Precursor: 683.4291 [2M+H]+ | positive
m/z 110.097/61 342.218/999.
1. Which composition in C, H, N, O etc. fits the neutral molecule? C20H27N3O2
2. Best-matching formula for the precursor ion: C40H55N6O4+
3. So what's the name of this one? N-[3-(piperidine-1-carbonyl)phenyl]-hexahydro-1H-pyrrolizine-7a-carboxamide
4. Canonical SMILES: O=C(c1cccc(NC(=O)C23CCCN2CCC3)c1)N1CCCCC1
5. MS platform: Bruker timsTOF Pro 2
6. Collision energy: 40 eV
7. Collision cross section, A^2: 262.4
